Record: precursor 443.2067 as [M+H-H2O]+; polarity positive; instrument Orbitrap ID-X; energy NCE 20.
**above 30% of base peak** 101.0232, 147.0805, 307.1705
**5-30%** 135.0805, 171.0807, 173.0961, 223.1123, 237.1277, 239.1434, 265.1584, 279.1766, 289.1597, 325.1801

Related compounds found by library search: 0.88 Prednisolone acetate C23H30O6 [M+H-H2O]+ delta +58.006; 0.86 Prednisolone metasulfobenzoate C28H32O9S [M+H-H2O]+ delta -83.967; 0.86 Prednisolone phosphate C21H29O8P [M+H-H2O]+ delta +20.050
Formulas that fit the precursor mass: C25H32O8 (+0.6 ppm), C18H33Cl2F3N6 (+0.9 ppm), C23H32ClF3N2O2 (-1.0 ppm), C19H25FN10O3 (+1.0 ppm), C23H29FN4O5 (-4.8 ppm); 96 CHNOPSFCl formulas within 5 ppm
What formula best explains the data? C25H32O8
Major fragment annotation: 307.1705 C21H23O2+; 289.1597 C21H21O+; 237.1277 C17H17O+; 223.1123 C16H15O+; 171.0807 C12H11O+; 147.0805 C10H11O+; 135.0805 C9H11O+; 101.0232 C4H5O3+
Which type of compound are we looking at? Pregnane steroids
Inferred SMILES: CC12C=CC(=O)C=C1CCC1C2C(O)CC2(C)C1CCC2(O)C(=O)COC(=O)CCC(=O)O
Substance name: Prednisolone hemisuccinate
